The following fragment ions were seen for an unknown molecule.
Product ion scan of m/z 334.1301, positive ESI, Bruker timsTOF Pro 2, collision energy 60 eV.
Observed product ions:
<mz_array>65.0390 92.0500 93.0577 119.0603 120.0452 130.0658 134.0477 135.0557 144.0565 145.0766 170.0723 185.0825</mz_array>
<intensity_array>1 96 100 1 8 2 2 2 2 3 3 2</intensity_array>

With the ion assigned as [M+H]+, the free molecule has mass 334.1301 - 1.0073 = 333.1228.
We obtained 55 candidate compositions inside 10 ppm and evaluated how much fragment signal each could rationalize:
C18H15N5O2 +0.7 ppm, 100%
C15H16FN5O3 -2.7 ppm, 100%
C13H16ClN9 +3.3 ppm, 100%
Although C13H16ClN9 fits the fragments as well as C18H15N5O2 does, the formula is C18H15N5O2 (+0.7 ppm, RDBE 14).
Assigned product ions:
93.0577 C6H7N+, loss of C12H9N4O2
92.0500 C6H6N+, loss of C12H10N4O2
Observed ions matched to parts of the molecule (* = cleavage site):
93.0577 *c1ccncc1C
92.0500 *c1ccncc1C
The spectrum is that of 5-methyl-1-{3-[5-(3-methylpyridin-4-yl)-1,2,4-oxadiazol-3-yl]phenyl}-2,3-dihydro-1H-imidazol-2-one, C18H15N5O2, SMILES Cc1cnccc1-c1nc(-c2cccc(-n3c(C)c[nH]c3=O)c2)no1.
Alternative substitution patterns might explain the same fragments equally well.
